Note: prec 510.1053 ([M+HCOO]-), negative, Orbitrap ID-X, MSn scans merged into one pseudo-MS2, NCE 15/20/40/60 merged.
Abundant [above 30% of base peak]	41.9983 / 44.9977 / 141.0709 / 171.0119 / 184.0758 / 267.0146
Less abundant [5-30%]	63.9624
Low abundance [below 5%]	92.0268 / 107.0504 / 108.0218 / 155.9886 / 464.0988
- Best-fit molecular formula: C25H23NO4S2
- Elucidated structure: COc1ccc(S(=O)(=O)C(CNC(=O)Cc2cccc3ccccc23)c2cccs2)cc1
